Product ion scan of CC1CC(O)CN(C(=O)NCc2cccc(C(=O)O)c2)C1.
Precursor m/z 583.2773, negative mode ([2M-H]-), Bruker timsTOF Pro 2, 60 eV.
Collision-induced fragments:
94.067 5 C6H8N-
96.082 13 C6H10N-
104.051 40 C7H6N-
112.077 19 C6H10NO-
114.092 8 C6H12NO-
132.045 32 C8H6NO-
176.036 54 C9H6NO3-
229.135 3 C14H17N2O-
247.144 4 C14H19N2O2-
291.136 100 C15H19N2O4-
Ion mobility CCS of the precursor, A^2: 237.5
